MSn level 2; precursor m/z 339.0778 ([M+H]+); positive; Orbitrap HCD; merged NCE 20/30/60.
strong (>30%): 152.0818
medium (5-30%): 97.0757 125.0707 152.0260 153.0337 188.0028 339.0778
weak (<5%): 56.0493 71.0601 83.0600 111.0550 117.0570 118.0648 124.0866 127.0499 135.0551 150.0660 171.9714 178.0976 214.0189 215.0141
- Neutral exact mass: 338.0701
- Formula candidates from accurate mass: C11H16F5O4P (-0.3 ppm), C15H16Cl2N4O (+1.2 ppm), C11H17ClFN4O3P (-1.7 ppm), C13H14F4N2O2S (-2.0 ppm), C7H20Cl2N6O3S (+3.1 ppm); 53 CHNOPSFCl formulas within 5 ppm
- Formula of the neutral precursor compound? C15H16Cl2N4O
- Fragment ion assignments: 188.0028 C8H8Cl2N+; 152.0818 C7H10N3O+; 152.0260 C8H7ClN+; 135.0551 C7H7N2O+; 83.0600 C4H7N2+
- Substructure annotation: aniline nitrogen; benzene ring; piperazine; aryl chloride
- Structure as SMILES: Cn1ccnc(N2CCN(c3cccc(Cl)c3Cl)CC2)c1=O
